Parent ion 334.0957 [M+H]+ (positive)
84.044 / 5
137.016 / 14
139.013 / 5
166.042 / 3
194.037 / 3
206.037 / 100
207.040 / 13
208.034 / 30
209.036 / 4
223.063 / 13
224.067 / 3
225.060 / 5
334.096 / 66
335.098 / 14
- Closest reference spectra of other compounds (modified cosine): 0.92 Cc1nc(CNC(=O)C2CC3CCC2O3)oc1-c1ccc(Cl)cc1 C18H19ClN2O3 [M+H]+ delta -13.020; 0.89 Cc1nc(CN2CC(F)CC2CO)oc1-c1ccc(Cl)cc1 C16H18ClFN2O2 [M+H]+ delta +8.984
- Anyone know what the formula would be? C16H16ClN3O3
- Parent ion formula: C16H17ClN3O3+
- Annotated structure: Cc1nc(CNC(=O)C2CCC(=O)N2)oc1-c1ccc(Cl)cc1
- Instrument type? Bruker timsTOF Pro 2
- CE: 20 eV
- Collision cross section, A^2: 186.5
